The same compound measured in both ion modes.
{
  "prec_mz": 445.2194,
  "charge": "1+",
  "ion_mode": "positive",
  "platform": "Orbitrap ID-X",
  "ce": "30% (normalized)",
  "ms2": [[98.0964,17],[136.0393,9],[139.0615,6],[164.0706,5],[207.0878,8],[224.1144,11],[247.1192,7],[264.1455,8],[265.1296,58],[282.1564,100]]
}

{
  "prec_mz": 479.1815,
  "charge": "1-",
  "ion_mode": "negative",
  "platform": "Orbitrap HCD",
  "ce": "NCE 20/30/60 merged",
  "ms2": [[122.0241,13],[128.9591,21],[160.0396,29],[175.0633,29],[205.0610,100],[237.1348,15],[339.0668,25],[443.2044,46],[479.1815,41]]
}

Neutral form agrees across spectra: 444.2121 from 445.2194 as [M+H]+, 444.2121 from 479.1815 as [M+Cl]-.
{"formula": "C21H28N6O5", "fragments": "from the [M+H]+ precursor, 282.1564 C12H20N5O3+, 265.1296 C12H17N4O3+, 224.1144 C9H14N5O2+, 136.0393 C7H6NO2+, 98.0964 C6H12N+", "smiles": "c1c(NC(=O)NC(CC)c2cccc([N+](=O)[O-])c2)cnn1CC(=O)N1CC(C)OC(C)C1"}
